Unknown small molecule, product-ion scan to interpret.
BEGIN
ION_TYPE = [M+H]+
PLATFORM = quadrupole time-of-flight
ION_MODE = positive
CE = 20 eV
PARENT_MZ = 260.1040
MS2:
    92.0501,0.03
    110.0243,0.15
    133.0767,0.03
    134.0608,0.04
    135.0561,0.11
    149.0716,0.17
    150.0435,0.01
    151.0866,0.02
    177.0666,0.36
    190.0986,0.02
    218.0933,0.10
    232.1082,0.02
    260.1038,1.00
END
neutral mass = 259.0957
precursor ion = C13H14N3O3+
fragments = 177.0666 C9H9N2O2+; 149.0716 C8H9N2O+; 110.0243 C5H4NO2+
formula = C13H13N3O3
rdbe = 9
groups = amide, pyridine
smiles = Cc1cnc2c(c1)N(C(=O)c1cc(C)on1)CCO2
